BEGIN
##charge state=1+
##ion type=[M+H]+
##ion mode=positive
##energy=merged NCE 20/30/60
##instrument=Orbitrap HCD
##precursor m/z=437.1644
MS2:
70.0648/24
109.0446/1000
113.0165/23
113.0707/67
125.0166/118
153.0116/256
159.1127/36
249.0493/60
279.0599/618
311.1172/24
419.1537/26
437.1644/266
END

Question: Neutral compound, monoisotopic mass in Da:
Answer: 436.1581
Question: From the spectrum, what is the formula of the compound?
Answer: C20H25FN4O4S
Question: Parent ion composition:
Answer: C20H26FN4O4S+
Question: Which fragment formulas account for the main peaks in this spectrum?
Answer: 279.0599 C13H12FN2O2S+; 249.0493 C12H10FN2OS+; 159.1127 C7H15N2O2+; 153.0116 C6H5N2OS+; 125.0166 C5H5N2S+; 113.0707 C5H9N2O+; 109.0446 C7H6F+
Question: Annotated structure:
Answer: CCOC(=O)N1CCN(C(=O)CSc2ncc(CO)n2Cc2ccc(F)cc2)CC1
